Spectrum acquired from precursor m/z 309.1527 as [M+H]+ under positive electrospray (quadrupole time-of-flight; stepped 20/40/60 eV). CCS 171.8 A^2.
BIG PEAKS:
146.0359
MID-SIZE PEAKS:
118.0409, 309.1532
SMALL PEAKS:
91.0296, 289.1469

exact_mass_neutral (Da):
308.1449
From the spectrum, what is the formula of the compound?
C15H18F2N4O
What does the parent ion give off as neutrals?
FH (hydrogen fluoride) to 289.1469
Propose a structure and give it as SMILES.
CC(NC(=O)c1cnn2cccnc12)C1CCC(F)(F)CC1
